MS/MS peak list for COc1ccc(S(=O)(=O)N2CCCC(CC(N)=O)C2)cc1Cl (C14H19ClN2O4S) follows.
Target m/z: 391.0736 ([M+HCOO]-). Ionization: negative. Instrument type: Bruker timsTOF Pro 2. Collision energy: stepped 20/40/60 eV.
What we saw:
Abundant, over 30%: 331.0524 [C13H16ClN2O4S-]. Less abundant, 5 to 30%: 141.9849 [C4H2N2O2S-] / 345.0677 [C14H18ClN2O4S-] / 204.9724 [C7H6ClO3S-] / 391.0731. Low abundance, up to 5%: 111.0006 [C6H4Cl-] / 302.0661 / 345.0589.
Collision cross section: 183.1
